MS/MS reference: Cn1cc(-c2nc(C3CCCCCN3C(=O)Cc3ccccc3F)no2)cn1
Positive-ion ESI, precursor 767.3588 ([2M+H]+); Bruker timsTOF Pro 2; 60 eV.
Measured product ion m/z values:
Tall: 98.097 [C6H12N+]
Medium: 109.039 [C5H5N2O+] 109.044 [C7H6F+] 234.128 248.150 [C12H18N5O+]
Short: 234.134 [C11H16N5O+] 258.137
